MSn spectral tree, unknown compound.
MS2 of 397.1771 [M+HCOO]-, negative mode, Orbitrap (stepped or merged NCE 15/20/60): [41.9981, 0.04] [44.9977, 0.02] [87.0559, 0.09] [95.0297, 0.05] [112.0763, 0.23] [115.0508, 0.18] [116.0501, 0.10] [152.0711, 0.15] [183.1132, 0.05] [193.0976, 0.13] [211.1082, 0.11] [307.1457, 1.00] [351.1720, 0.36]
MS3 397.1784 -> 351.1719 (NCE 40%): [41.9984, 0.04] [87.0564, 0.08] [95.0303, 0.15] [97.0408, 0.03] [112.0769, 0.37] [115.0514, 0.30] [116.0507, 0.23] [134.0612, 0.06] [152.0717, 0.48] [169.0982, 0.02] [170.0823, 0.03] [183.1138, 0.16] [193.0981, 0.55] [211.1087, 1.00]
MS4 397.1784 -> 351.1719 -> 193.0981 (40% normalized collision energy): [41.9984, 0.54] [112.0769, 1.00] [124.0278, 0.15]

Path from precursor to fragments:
C19H26FN2O6- -(CH2O2)-> C18H24FN2O4- -(C8H11FO2)-> C10H13N2O2-
FORMULA: C18H25FN2O4
SMILES: CC(O)C(NC(=O)C1CCCC1)C(=O)NCC(O)c1ccccc1F
